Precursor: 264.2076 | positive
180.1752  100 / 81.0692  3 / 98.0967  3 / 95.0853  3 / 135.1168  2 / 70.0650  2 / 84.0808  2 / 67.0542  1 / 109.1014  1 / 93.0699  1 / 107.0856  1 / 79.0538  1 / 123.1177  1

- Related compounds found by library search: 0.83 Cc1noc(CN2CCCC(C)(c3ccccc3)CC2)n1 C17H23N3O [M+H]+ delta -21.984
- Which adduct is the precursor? [M+H]+
- Neutral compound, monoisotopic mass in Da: 263.1998
- MolecularFormula: C15H25N3O
- Best-matching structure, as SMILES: Cc1nnc(CN2CCCC3(CCCCCC3)C2)o1
- Name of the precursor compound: 2-[(5-methyl-1,3,4-oxadiazol-2-yl)methyl]-2-azaspiro[5.6]dodecane
- MS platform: Bruker timsTOF Pro 2
- Energy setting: 40 eV
- CCS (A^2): 164.1
